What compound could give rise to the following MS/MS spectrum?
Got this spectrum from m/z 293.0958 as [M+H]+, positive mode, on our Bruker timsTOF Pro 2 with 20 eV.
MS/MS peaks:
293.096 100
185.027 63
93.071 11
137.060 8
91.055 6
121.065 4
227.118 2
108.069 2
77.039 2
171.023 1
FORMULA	C14H16N2O3S
SMILES	COc1ccc(C)cc1S(=O)(=O)Nc1cc(C)ccn1
NAME	2-methoxy-5-methyl-N-(4-methylpyridin-2-yl)benzene-1-sulfonamide
